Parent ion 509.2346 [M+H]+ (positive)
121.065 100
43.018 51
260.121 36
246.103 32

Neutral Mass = 508.2273
Formula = C27H34F2O7
Smiles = C1CC2C3CC(F)C4=CC(=O)C=CC4(C)C3(F)C(O)CC2(C)C1(OC(=O)CCC)C(=O)COC(C)=O
Name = difluprednate
Instrument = Orbitrap ID-X
Collision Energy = NCE 60
